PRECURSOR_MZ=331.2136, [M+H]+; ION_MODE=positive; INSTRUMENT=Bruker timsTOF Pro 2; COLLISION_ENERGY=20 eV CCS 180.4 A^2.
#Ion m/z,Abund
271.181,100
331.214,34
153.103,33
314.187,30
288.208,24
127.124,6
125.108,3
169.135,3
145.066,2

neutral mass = 330.2056
precursor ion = C18H27N4O2+
fragments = 314.187 C18H24N3O2+; 288.208 C17H26N3O+; 271.181 C17H23N2O+; 153.103 C8H13N2O+; 127.124 C7H15N2+
neutral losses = H3N (ammonia) to 314.187, CHNO (isocyanic acid) to 288.208
formula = C18H26N4O2
rdbe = 8
groups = amide; secondary amine; urea; benzene ring; pyrrolidine
smiles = Cc1ccccc1C(CC(=O)N1C2CCNCC1CC2)NC(N)=O
name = (3-{3,9-diazabicyclo[4.2.1]nonan-9-yl}-1-(2-methylphenyl)-3-oxopropyl)urea
